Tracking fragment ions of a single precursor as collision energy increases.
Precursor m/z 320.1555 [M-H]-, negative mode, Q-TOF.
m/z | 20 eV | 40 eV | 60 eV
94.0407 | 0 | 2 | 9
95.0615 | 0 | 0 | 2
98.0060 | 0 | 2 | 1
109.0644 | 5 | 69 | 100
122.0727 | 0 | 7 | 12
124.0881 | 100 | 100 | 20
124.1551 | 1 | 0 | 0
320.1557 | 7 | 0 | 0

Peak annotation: 124.0881 C6H10N3-; 122.0727 C6H8N3-. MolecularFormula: C15H23N5OS. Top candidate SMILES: CCc1cc(NC(=O)NC(C)(CC)c2nc(C)cs2)n(C)n1.
